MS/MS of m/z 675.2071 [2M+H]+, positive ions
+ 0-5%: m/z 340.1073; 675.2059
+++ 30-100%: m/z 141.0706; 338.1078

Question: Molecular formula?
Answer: C17H15N5OS
Question: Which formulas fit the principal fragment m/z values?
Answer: 338.1078 C17H16N5OS+; 141.0706 C11H9+
Question: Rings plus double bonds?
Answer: 13
Question: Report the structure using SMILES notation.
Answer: Nc1nn2c(=O)cc(CSCc3cccc4ccccc34)nc2[nH]1
Question: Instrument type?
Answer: Bruker timsTOF Pro 2
Question: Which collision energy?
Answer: 20/40/60 eV combined
Question: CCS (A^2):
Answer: 243.2
